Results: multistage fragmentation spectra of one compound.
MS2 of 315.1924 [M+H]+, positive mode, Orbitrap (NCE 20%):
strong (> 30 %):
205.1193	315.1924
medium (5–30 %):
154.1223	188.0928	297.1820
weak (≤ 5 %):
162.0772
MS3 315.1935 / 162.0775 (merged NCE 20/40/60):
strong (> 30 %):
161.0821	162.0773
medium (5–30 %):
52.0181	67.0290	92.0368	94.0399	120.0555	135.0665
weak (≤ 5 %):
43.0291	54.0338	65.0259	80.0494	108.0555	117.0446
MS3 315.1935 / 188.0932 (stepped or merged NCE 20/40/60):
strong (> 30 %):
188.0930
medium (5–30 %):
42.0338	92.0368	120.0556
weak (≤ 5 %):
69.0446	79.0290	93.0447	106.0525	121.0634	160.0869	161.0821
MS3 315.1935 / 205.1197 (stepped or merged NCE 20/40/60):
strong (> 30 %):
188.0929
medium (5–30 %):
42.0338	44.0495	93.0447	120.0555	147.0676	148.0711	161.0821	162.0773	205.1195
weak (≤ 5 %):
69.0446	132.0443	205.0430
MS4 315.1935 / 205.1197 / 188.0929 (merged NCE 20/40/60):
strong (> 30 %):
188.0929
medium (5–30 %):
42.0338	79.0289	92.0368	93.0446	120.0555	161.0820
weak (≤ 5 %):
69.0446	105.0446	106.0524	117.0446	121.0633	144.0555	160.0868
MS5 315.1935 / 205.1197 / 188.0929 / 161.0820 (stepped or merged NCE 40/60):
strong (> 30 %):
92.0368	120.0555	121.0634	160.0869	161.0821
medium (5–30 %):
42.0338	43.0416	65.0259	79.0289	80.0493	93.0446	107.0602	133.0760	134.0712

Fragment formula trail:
C16H23N6O+, minus C9H15NO gives C7H8N5+
C16H23N6O+, minus C7H13NO gives C9H10N5+
C16H23N6O+, minus C7H10O gives C9H13N6+, minus H3N gives C9H10N5+, minus CHN gives C8H9N4+
Elemental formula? C16H22N6O
Output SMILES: O=C(NCCNc1ccc(-n2cccn2)nn1)C1CCCCC1
Annotated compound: N-(2-((6-(1H-pyrazol-1-yl)pyridazin-3-yl)amino)ethyl)cyclohexanecarboxamide
